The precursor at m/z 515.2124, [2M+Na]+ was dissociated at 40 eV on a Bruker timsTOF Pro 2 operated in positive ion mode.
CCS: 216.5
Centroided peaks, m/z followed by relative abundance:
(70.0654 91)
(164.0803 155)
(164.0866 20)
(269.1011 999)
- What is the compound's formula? C12H14N4O2
- Annotated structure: c1(C2CCCN2C(=O)c2cc[nH]n2)cc(C)on1
